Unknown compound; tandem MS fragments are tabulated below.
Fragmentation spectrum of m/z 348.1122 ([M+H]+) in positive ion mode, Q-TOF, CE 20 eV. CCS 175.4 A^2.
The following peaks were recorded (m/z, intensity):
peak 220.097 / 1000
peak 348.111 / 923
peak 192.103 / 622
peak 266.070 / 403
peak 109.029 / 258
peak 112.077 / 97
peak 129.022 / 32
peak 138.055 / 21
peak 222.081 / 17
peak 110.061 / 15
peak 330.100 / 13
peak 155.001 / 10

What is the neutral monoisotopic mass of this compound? 347.1037
Q: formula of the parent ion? C17H19ClN3O3+
Exercise: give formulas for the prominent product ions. 266.070 C12H13ClN3O2+, 220.097 C12H14NO3+, 192.103 C11H14NO2+, 129.022 C5H6ClN2+, 112.077 C6H10NO+, 109.029 C6H5O2+
State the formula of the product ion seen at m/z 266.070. C12H13ClN3O2+
If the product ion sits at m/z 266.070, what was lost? C5H6O
Formula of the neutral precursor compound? C17H18ClN3O3
How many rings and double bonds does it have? 10
Functional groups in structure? amide; pyridine; piperidine; furan; aryl chloride
Annotated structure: Cc1ccc(C(=O)N2CCC(C(=O)Nc3ccc(Cl)cn3)CC2)o1
